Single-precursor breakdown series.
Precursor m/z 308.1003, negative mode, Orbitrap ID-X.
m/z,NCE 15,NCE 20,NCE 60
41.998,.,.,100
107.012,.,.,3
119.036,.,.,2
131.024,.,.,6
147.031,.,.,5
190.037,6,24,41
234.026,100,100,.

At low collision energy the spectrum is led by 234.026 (C8H4N5O4-); at high energy, 41.998 (CNO-) takes over.
1. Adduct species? [M-H]-
2. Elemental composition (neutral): C12H15N5O5
3. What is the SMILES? C(=O)(O)Cn1cnc2c(=O)nc(NC(=O)OC(C)(C)C)[nH]c21
